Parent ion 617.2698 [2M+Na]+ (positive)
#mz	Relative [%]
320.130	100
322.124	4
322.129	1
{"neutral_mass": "297.1399", "formula": "C15H23NO3S", "precursor_ion": "C30H46N2NaO6S2+", "instrument": "Bruker timsTOF Pro 2", "collision_energy": "stepped 20/40/60 eV", "ccs": "242.9"}
